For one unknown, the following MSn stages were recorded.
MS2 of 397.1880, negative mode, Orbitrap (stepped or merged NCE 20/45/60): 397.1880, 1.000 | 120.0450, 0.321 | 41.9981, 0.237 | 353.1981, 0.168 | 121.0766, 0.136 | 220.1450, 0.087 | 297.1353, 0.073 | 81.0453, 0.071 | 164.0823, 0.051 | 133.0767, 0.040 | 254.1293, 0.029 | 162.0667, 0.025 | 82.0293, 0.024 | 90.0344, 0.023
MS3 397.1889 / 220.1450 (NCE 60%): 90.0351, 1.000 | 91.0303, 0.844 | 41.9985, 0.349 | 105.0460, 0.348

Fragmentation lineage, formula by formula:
C21H25N4O4-, minus C9H7NO3 gives C12H18N3O-
Ionized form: [M-H]-
What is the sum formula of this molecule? C21H26N4O4
Which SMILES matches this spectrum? Cn1cc(C2C(CNC(=O)c3cccc(C(=O)O)c3)CC(=O)N2C(C)(C)C)cn1
